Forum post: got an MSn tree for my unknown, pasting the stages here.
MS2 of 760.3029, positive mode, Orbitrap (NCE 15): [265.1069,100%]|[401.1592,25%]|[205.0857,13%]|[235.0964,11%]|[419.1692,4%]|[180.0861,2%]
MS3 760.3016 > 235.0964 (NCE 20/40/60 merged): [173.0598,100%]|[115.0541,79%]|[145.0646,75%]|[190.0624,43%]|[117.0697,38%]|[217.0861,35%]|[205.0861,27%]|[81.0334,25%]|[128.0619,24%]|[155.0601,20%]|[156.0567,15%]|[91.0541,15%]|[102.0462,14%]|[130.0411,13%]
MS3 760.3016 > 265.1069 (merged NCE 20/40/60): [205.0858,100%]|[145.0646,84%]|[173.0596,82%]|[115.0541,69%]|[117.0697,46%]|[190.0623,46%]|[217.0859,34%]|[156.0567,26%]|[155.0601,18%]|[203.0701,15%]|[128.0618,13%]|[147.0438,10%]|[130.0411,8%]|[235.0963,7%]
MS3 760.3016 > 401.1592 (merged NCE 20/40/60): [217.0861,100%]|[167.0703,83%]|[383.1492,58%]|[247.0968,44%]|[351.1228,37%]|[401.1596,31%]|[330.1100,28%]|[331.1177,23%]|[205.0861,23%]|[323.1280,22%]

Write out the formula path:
C34H50NO18+ -(C21H35NO14)-> C13H15O4+
C34H50NO18+ -(C20H33NO13)-> C14H17O5+
C34H50NO18+ -(C12H25NO11)-> C22H25O7+
1. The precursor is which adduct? [M+NH4]+
2. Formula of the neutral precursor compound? C34H46O18
3. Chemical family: Lignans, neolignans and related compounds / Lignan glycosides
4. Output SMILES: COc1cc(C2OCC3C(c4cc(OC)c(OC5OC(CO)C(O)C(O)C5O)c(OC)c4)OCC23)cc(OC)c1OC1OC(CO)C(O)C(O)C1O
5. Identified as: Liriodendrin
6. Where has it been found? Eleutherococcus senticosus, Viscum album and others
